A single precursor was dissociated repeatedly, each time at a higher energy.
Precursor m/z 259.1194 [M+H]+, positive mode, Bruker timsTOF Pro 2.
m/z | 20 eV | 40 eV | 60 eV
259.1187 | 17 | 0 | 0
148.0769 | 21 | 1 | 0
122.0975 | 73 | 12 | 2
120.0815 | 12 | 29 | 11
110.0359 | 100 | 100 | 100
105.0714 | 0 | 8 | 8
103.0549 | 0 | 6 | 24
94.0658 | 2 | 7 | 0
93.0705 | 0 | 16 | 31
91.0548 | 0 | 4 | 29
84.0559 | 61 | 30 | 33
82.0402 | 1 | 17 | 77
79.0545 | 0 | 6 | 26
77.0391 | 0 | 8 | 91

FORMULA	C13H14N4O2
SMILES	CCc1ccc(NC(=O)C(=O)Nc2cc[nH]n2)cc1
